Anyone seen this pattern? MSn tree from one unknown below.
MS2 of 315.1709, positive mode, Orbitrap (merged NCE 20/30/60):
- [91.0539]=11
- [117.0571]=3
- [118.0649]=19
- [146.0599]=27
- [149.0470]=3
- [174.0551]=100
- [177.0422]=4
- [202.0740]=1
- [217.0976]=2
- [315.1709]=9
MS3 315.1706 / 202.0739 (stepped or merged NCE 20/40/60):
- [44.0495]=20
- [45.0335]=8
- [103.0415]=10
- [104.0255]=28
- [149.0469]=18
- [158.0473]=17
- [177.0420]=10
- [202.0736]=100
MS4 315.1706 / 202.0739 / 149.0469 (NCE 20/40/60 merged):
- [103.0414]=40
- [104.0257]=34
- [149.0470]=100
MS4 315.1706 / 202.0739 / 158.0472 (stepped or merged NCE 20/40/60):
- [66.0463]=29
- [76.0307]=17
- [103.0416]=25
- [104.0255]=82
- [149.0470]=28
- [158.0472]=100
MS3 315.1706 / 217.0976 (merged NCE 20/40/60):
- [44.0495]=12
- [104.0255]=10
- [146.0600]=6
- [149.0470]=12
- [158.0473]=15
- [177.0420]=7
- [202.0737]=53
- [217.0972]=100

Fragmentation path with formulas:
C18H23N2O3+, minus C7H13O gives C11H10N2O2+, minus C3H3N gives C8H7NO2+
C18H23N2O3+, minus C7H13O gives C11H10N2O2+, minus C2H4O gives C9H6N2O+
C18H23N2O3+, minus C6H10O gives C12H13N2O2+
{"adduct": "[M+H]+", "formula": "C18H22N2O3", "smiles": "COc1c(C(=O)N2CCOCC2CC2CC2)[nH]c2ccccc12"}
